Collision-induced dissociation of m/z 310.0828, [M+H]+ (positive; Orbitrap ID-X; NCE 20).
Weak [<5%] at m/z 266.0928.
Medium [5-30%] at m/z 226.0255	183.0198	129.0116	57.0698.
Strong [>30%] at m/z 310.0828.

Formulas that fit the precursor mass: C11H14F3N3O2S (-1.2 ppm), C10H17Cl2N5O2 (-1.3 ppm), C13H12FN3O5 (-1.9 ppm), C15H16ClNO4 (-4.1 ppm); 25 CHNOPSFCl formulas within 5 ppm
Molecular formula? C11H14F3N3O2S
Give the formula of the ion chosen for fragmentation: C11H15F3N3O2S+
Peak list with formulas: 226.0255 C6H7F3N3OS+, 183.0198 C5H6F3N2S+, 129.0116 C4H5N2OS+, 57.0698 C4H9+
Anything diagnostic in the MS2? 57.0698 = butyl cation
Total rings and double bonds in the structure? 5
Enter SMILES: N1=C2SCCN2C(=O)C1(NC(=O)C(C)(C)C)C(F)(F)F
